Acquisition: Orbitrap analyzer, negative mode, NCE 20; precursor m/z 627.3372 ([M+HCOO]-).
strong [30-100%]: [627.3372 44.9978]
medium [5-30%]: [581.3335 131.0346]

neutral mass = 582.3404
formula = C31H50O10
fragments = 581.3335 C31H49O10-, 131.0346 C5H7O4-, 44.9978 CHO2-
class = Lipids and lipid-like molecules > Prenol lipids > Terpene glycosides
smiles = C=CC1(C)C=C2CCC3C(C)(C)C(OC4OC(CO)C(O)C4O)CCC3(C)C2CC1OC1OC(C)C(O)C(O)C1O
